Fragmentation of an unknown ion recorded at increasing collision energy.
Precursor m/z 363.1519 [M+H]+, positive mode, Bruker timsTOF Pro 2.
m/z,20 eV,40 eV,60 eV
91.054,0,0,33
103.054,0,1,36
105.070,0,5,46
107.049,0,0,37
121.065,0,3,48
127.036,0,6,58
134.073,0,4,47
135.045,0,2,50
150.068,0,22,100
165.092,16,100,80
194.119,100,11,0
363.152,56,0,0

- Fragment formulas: 135.045 C8H7O2+, 134.073 C9H10O+, 127.036 C7H5F2+, 121.065 C8H9O+, 107.049 C7H7O+, 105.070 C8H9+, 103.054 C8H7+, 91.054 C7H7+
- From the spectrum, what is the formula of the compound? C19H20F2N2O3
- Resolved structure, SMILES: C1c2cc(OC)c(OC)cc2CCN1C(=O)NCc1cc(F)ccc1F
